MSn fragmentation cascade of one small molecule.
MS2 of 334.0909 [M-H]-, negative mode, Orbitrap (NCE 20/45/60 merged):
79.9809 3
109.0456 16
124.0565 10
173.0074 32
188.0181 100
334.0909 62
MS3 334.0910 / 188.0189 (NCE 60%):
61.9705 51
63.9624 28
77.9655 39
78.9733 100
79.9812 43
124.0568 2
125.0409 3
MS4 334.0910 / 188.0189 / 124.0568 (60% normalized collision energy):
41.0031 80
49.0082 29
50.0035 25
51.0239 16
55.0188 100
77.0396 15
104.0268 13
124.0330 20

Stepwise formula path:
C17H17FNO3S-, minus C10H10O gives C7H7FNO2S-
Q: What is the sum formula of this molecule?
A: C17H18FNO3S
Q: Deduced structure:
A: Cc1cc(F)ccc1S(=O)(=O)NCC1(O)Cc2ccccc2C1
